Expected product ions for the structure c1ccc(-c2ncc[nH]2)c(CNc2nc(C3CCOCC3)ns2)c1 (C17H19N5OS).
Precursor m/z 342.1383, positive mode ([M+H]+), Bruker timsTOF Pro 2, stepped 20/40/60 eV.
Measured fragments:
**dominant** 157.0765 [C10H9N2+], 342.1392 [C17H20N5OS+]
**intermediate** 156.0685 [C10H8N2+], 116.0500, 172.0874 [C10H10N3+], 130.0655, 214.0439 [C11H8N3S+]
**minor** 155.0608 [C10H7N2+], 103.0547
